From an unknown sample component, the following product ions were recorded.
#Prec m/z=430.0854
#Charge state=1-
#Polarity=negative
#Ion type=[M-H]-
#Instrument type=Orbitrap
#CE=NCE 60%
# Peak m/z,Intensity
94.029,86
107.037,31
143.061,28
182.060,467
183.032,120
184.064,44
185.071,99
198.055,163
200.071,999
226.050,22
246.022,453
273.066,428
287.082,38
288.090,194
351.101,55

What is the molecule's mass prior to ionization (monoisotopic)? 431.0940. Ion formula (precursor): C23H16N3O4S-. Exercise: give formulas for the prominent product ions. 246.022 C12H8NO3S-, 185.071 C11H9N2O-, 94.029 C5H4NO-. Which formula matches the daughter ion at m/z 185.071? C11H9N2O-. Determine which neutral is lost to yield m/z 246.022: C11H8N2O. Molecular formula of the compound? C23H17N3O4S. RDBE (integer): 17. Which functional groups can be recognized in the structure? lactam, aniline nitrogen, sulfonamide, benzene ring, pyridine. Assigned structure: CN1C(=O)c2cccc3c(S(=O)(=O)Nc4ccc(Oc5ccncc5)cc4)ccc1c23.
